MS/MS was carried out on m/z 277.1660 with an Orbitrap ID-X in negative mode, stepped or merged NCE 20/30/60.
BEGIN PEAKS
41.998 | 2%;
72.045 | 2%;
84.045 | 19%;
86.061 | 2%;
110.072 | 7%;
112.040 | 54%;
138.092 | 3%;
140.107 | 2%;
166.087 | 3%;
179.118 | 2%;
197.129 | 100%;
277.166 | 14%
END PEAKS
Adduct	[M-H]-
Formula	C14H22N4O2
Precursor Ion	C14H21N4O2-
Fragments	197.129 C10H17N2O2-; 112.040 C5H6NO2-; 84.045 C4H6NO-
Groups	amide; pyrazole
Smiles	CN(Cc1ccn[nH]1)C(=O)CCC(=O)NC1CCCC1
